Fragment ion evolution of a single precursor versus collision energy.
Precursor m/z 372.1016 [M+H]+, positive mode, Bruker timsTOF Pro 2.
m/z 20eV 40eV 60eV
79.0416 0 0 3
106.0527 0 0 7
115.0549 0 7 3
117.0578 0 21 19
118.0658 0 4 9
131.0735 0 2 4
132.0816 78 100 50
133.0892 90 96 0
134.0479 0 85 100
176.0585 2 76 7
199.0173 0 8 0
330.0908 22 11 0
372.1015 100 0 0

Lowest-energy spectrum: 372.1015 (C18H18N3O4S+) on top. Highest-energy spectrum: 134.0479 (C7H6N2O+) on top.
- Assign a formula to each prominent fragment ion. 330.0908 C16H16N3O3S+, 176.0585 C9H8N2O2+, 134.0479 C7H6N2O+, 133.0892 C9H11N+, 132.0816 C9H10N+, 117.0578 C8H7N+
- Top-ranked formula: C18H17N3O4S
- Best-matching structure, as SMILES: c1cccc2c1CCCN2S(=O)(=O)c1ccc2c(c1)NC(=O)CC(=O)N2
